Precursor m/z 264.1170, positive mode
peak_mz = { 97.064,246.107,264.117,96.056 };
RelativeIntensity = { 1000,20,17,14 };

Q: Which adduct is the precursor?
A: [M+H]+
Q: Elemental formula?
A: C13H17N3OS
Q: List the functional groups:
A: benzene ring
Q: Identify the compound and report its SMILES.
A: CC(C)c1ccc(S(=O)Cc2nncn2C)cc1
Q: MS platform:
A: Bruker timsTOF Pro 2
Q: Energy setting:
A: 20/40/60 eV combined
Q: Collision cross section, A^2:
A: 157.7
